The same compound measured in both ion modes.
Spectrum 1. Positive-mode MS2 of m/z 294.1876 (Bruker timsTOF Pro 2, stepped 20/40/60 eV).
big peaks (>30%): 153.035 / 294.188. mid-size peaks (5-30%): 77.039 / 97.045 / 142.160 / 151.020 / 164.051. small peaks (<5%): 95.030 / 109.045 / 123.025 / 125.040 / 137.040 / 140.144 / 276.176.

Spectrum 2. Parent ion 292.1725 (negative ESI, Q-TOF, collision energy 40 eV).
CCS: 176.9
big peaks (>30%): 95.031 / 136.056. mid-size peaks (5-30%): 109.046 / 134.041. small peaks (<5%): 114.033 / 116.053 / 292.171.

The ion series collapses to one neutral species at 293.1803 from 294.1876 as [M+H]+, 293.1798 from 292.1725 as [M-H]-.
{"formula": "C17H24FNO2", "fragments": "from the [M-H]- precursor, 136.056 C8H7FN-, 134.041 C8H5FN-, 109.046 C7H6F-, 95.031 C6H4F-", "smiles": "CC(C)C1(C)CCN(Cc2ccc(F)cc2C(=O)O)CC1", "name": "5-fluoro-2-{[4-methyl-4-(propan-2-yl)piperidin-1-yl]methyl}benzoic acid"}
